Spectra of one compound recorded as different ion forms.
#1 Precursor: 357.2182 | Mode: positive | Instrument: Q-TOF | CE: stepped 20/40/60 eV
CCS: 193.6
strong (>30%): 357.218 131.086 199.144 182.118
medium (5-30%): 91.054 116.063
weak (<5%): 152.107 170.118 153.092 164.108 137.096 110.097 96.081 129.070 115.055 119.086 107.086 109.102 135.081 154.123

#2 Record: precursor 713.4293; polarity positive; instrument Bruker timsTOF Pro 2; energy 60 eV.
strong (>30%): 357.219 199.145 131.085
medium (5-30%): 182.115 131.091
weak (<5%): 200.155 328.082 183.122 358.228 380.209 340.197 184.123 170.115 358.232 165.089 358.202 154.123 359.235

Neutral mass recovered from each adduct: 356.2109 from 357.2182 as [M+H]+, 356.2110 from 713.4293 as [2M+H]+.
formula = C21H28N2O3
fragments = from the [2M+H]+ precursor, 357.219 C21H29N2O3+, 199.145 C10H19N2O2+, 131.085 C10H11+
smiles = C1Cc2ccc(CC(=O)N3CCC(C4OCCC4C(N)=O)CC3)cc2C1
